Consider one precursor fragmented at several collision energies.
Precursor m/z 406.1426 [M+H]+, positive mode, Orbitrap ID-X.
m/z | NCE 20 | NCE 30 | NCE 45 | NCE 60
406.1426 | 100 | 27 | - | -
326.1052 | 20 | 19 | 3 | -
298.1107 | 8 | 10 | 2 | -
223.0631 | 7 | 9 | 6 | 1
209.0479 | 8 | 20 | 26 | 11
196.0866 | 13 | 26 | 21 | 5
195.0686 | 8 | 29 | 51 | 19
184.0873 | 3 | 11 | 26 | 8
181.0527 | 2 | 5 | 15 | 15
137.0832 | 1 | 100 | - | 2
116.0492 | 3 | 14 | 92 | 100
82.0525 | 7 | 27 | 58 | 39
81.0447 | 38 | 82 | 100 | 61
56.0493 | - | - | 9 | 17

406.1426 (C22H21ClN5O+) is most intense at low collision energy but is overtaken by 116.0492 (C8H6N+) at high collision energy.
formula: C22H20ClN5O
class: Piperazines
smiles: N#Cc1ccc(Cn2cncc2CN2CCN(c3cccc(Cl)c3)C(=O)C2)cc1
